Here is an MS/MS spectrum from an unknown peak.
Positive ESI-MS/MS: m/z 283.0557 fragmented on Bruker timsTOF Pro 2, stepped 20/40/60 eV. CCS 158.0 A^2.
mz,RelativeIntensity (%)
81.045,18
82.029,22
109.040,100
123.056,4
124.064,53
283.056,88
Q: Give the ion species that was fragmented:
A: [M+H]+
Q: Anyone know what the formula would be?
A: C12H11FN2O3S
Q: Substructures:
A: methoxy, aniline nitrogen, sulfonamide, benzene ring, pyridine, aryl fluoride
Q: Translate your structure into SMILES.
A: n1cc(NS(=O)(=O)c2ccccc2F)ccc1OC
